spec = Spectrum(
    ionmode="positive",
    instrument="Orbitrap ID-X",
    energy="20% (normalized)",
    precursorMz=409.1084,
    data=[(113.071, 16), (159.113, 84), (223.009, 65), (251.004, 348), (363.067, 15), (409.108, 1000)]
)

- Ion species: [M+H]+
- Empirical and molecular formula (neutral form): C18H21ClN4O3S
- Groups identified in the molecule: amide; aniline nitrogen; carbamate; benzene ring; piperazine; thiazole; aryl chloride
- Molecular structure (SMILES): CCOC(=O)N1CCN(C(=O)Cc2csc(Nc3cccc(Cl)c3)n2)CC1
